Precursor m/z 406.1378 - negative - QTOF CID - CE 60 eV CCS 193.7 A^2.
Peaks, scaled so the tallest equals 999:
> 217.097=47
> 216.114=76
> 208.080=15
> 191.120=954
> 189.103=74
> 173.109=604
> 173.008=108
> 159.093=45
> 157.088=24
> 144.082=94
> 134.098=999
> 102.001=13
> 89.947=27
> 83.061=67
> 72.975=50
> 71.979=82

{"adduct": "[M-H]-", "formula": "C18H25N5O2S2", "smiles": "Cc1cc(C)c(NC(=O)CNC(=O)CSc2nnc(NC(C)C)s2)c(C)c1"}
